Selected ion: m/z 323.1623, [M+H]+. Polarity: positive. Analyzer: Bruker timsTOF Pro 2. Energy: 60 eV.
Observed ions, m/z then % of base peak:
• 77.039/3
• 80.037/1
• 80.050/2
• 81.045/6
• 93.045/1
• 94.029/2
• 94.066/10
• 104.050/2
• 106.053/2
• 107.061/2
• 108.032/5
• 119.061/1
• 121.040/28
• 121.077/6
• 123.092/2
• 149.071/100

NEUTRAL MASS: 322.1542
PRECURSOR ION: C17H19N6O+
FORMULA: C17H18N6O
RDBE: 12
GROUPS: amide, benzene ring, pyrazole
SMILES: n1cc(C(=O)Nc2cccc(-c3ncn(C)n3)c2)c2n1CCCC2
NAME: N-[3-(1-methyl-1H-1,2,4-triazol-3-yl)phenyl]-4H,5H,6H,7H-pyrazolo[1,5-a]pyridine-3-carboxamide
